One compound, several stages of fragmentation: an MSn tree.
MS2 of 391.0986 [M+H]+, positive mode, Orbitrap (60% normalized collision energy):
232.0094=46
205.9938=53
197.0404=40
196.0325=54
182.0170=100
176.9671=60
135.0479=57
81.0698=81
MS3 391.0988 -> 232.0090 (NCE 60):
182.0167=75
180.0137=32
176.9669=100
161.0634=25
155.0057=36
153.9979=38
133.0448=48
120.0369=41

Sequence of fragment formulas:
C17H22Cl2FN2O3+ -(C7H13NO3)-> C10H9Cl2FN+
{"formula": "C17H21Cl2FN2O3", "smiles": "O=C(NC1CCC(O)CC1)N1CCOC(c2cc(F)c(Cl)cc2Cl)C1"}
